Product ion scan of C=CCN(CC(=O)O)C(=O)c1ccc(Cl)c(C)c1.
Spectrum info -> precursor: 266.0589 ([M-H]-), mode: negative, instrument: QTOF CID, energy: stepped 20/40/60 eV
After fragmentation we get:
  222.0692=100.0 [C12H13ClNO-]
  125.0165=52.8 [C7H6Cl-]
  266.0591=45.7 [C13H13ClNO3-]
  204.0586=42.9 [C12H11ClN-]
  186.0928=40.9 [C12H12NO-]
  96.0456=26.6 [C5H6NO-]
  167.0269=25.0 [C9H8ClO-]
  220.0538=20.9 [C12H11ClNO-]
  206.0375=17.5 [C11H9ClNO-]
  207.0462=14.3 [C11H10ClNO-]
  208.0533=13.2 [C11H11ClNO-]
  181.0303=11.5
